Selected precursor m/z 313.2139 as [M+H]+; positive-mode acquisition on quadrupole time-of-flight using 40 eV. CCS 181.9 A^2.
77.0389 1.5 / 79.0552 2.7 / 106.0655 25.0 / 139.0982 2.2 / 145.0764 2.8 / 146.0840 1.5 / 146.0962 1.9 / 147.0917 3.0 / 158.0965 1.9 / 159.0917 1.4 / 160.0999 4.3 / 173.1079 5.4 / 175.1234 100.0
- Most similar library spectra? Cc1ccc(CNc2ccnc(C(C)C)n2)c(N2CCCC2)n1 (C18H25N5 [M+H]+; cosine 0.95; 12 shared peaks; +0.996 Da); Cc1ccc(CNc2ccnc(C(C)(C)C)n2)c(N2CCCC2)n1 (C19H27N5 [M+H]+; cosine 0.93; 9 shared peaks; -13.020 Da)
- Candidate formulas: C17H24N6 (+1.2 ppm), C16H28N2O4 (+5.5 ppm), C10H29N6O3P (+8.8 ppm); 17 CHNOPSFCl formulas within 10 ppm
- Give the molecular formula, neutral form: C17H24N6
- Which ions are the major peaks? 175.1234 C11H15N2+, 173.1079 C11H13N2+, 106.0655 C7H8N+
- Substructure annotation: pyridine; pyrrolidine; pyrimidine
- Output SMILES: n1c(C)ccc(CNc2ccnc(N(C)C)n2)c1N1CCCC1
